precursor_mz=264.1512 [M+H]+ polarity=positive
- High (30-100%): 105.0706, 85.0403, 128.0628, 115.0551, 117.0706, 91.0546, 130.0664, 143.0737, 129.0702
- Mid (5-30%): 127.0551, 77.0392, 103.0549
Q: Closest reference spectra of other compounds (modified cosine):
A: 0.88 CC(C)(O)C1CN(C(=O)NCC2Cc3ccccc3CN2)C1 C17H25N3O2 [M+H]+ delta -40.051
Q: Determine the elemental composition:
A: C14H18FN3O
Q: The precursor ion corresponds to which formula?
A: C14H19FN3O+
Q: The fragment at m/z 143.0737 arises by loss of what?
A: C7H9N2
Q: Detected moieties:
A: secondary amine; urea; benzene ring
Q: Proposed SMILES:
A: O=C(NCC1Cc2ccccc2CN1)N1CC(F)C1
Q: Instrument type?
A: Bruker timsTOF Pro 2
Q: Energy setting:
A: 60 eV
Q: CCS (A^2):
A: 161.4
